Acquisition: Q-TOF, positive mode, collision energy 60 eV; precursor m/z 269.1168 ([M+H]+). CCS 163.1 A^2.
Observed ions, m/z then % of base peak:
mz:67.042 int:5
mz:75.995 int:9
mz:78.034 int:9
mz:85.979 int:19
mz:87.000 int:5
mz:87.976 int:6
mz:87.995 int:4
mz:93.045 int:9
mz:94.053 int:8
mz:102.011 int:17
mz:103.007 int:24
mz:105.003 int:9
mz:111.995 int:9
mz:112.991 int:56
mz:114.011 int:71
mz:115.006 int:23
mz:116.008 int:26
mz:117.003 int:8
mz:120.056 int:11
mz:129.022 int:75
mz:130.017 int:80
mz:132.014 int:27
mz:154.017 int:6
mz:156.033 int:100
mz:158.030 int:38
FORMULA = C12H17ClN4O
SMILES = CC(Nc1ncc(Cl)cn1)C(=O)NC1CCCC1
